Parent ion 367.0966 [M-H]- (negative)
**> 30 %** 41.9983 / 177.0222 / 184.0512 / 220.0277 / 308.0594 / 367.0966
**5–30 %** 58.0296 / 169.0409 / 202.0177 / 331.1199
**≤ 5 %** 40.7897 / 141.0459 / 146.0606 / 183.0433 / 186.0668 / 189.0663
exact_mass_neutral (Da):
368.1040
Formulas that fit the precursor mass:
C19H17ClN4O2 (-0.3 ppm), C17H21FN2O2S2 (+2.8 ppm), C22H15F3O2 (+4.0 ppm), C11H15F3N6O5 (-4.7 ppm); 66 CHNOPSFCl formulas within 5 ppm
Molecular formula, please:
C19H17ClN4O2
What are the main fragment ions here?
308.0594 C17H11ClN3O-; 220.0277 C10H7ClN3O-; 184.0512 C10H6N3O-; 177.0222 C9H6ClN2-; 41.9983 CNO-
What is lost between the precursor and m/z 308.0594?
C2H5NO
Which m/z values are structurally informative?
41.9983 = cyanate
What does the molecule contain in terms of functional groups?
amide, benzene ring, pyrazole, aryl chloride
Q: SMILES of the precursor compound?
NC(=O)CC(NC(=O)c1cn[nH]c1-c1ccccc1Cl)c1ccccc1
Which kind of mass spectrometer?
Orbitrap ID-X
Which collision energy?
NCE 20/30/60 merged
